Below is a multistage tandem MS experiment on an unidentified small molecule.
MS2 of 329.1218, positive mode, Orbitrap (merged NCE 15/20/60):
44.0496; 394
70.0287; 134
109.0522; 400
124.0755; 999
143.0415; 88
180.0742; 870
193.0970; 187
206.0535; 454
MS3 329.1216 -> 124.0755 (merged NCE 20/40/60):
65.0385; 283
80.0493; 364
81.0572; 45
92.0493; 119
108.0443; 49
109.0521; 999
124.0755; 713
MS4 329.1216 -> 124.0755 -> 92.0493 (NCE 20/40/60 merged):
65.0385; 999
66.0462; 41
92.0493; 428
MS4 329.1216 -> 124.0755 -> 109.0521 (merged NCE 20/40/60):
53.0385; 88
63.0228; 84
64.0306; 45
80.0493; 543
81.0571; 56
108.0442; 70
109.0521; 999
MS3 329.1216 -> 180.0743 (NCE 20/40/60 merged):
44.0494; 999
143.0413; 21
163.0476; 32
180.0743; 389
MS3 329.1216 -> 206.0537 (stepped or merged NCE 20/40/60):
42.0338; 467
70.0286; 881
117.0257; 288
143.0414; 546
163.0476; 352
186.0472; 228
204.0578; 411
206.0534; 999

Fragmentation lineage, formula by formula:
C14H16F3N4O2+ -(C7H6F3N3O)-> C7H10NO+ -(CH4O)-> C6H6N+
C14H16F3N4O2+ -(C7H6F3N3O)-> C7H10NO+ -(CH3)-> C6H7NO+
C14H16F3N4O2+ -(C8H7NO2)-> C6H9F3N3+
C14H16F3N4O2+ -(C7H9NO)-> C7H7F3N3O+
Question: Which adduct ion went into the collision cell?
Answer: [M+H]+
Question: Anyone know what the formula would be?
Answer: C14H15F3N4O2
Question: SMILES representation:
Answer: COc1cccc(NC(=O)NCCn2ccc(C(F)(F)F)n2)c1
